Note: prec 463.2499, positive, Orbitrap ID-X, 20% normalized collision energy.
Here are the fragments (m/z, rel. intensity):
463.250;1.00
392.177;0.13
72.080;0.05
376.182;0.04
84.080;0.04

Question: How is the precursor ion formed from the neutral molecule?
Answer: [M+H]+
Question: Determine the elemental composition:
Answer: C27H31FN4O2
Question: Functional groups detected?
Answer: amide, tertiary amine, benzene ring, pyridine, morpholine, pyrrolidine, aryl fluoride
Question: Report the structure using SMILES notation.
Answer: O=C(NCCN1CCCC1)c1cc(-c2ccc(CN3CCOCC3)cc2)nc2ccc(F)cc12
